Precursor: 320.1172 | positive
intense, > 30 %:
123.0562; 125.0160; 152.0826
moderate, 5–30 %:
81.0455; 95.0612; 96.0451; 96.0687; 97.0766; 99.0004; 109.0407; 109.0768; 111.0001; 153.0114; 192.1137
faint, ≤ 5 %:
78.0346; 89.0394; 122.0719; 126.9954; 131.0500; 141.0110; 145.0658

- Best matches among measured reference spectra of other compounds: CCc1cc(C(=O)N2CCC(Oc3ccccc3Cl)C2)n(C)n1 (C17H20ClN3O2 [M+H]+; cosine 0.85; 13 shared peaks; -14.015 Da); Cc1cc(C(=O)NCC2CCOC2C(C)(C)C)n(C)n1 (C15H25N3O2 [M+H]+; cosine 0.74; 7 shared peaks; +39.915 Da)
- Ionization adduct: [M+H]+
- Uncharged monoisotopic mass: 319.1088
- Suggest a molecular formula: C16H18ClN3O2
- Substructure-indicative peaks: 125.0160 = chlorobenzyl
- SMILES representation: Cc1cc(C(=O)N2CCC(Oc3cccc(Cl)c3)C2)n(C)n1
- Instrument: Bruker timsTOF Pro 2
- Energy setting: 60 eV
- CCS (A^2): 170.5
